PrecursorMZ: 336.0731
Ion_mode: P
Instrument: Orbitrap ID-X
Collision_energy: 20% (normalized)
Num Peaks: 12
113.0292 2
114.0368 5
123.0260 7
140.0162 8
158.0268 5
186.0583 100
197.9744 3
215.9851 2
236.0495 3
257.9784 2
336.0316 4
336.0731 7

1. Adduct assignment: [M+H]+
2. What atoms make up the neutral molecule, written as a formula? C16H17NO3S2
3. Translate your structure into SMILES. CCOC(=O)c1sc(NC(=O)CSc2ccccc2)cc1C
